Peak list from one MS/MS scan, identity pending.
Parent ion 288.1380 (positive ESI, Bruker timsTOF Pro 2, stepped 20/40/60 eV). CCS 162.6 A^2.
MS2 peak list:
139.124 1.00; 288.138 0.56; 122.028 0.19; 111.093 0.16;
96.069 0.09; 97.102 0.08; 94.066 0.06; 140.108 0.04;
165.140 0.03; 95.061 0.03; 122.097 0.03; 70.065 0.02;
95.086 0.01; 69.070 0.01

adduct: [M+H]+
neutral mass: 287.1304
precursor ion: C12H22N3O3S+
fragments: 165.140 C10H17N2+, 139.124 C8H15N2+, 122.028 C3H8NO2S+, 111.093 C6H11N2+, 97.102 C7H13+, 96.069 C5H8N2+
formula: C12H21N3O3S
rdbe: 4
groups: sulfonamide
smiles: CC(NS(C)(=O)=O)c1nc(C(C)(C)C2CCC2)no1
